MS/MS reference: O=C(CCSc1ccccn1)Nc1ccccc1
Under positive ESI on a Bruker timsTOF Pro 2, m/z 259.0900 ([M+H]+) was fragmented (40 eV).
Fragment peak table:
peak_mz           RelativeIntensity ion
=====================================================
77.039            120               C6H5+
78.034            210               C5H4N+
92.050            102               C6H6N+
94.065            440               C6H8N+
106.065           182               C7H8N+
112.022           1000              C5H6NS+
120.045           119               C7H6NO+
148.076           265               C9H10NO+
Ion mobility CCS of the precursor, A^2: 157.3
